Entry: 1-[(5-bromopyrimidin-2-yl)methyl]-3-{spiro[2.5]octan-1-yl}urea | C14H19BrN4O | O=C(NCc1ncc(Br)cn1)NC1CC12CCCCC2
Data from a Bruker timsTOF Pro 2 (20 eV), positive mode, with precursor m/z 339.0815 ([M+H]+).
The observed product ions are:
major (> 30 %) at m/z 126.128, 187.982, 213.962.
moderate (5–30 %) at m/z 109.102, 339.082.
minor (≤ 5 %) at m/z 170.956, 230.988.
CCS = 174.3
